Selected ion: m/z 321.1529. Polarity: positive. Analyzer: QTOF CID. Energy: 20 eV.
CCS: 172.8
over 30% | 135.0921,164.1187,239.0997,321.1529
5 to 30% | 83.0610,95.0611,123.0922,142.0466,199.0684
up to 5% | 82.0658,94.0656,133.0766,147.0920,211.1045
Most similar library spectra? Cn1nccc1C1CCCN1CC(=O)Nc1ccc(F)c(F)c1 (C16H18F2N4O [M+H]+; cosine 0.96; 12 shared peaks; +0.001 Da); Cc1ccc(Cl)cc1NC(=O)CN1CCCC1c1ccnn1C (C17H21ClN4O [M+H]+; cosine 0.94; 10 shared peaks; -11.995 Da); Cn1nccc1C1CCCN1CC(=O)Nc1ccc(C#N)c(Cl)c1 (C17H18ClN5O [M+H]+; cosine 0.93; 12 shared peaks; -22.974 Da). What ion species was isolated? [M+H]+. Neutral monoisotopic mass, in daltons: 320.1449. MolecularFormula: C16H18F2N4O. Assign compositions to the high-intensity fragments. 239.0997 C12H13F2N2O+, 164.1187 C9H14N3+, 135.0921 C8H11N2+. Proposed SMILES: Cn1nccc1C1CCCN1CC(=O)Nc1ccc(F)cc1F.
